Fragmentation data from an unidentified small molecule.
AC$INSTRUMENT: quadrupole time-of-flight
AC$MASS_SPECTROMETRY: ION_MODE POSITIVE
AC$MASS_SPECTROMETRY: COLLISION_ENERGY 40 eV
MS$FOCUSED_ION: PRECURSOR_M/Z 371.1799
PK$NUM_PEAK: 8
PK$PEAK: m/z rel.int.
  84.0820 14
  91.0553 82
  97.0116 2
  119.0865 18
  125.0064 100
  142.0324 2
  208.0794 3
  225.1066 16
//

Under [M+H]+, neutral M equals 371.1799 - 1.0073 = 370.1726 Da.
Accurate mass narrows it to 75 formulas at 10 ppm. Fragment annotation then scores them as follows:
C10H23FN8O6 +0.4 ppm, 100%
C16H21F3N6O -0.7 ppm, 100%
C14H26N8S2 +1.2 ppm, 100%
C21H26N2O2S +3.0 ppm, 100%
C13H22N8O5 +3.5 ppm, 100%
Candidates C21H26N2O2S and C14H26N8S2 share identical fragment coverage; final call C21H26N2O2S (+3.0 ppm, RDBE 10).
Fragment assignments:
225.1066 C11H17N2OS+, loss of C10H10O
125.0064 C6H5OS+, loss of C15H22N2O
119.0865 C9H11+, loss of C12H16N2O2S
91.0553 C7H7+, loss of C14H20N2O2S; benzyl/tropylium
84.0820 C5H10N+, loss of C16H17NO2S; tetrahydropyridinium (piperidine type)
Fragment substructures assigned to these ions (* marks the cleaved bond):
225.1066 *N1CCC(NC(=O)c2ccc(C)s2)CC1
125.0064 *C(=O)c1ccc(C)s1
119.0865 *C(CC)c1ccccc1
91.0553 *C(*)c1ccccc1
These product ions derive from CCC(C(=O)N1CCC(NC(=O)c2ccc(C)s2)CC1)c1ccccc1, molecular formula C21H26N2O2S.
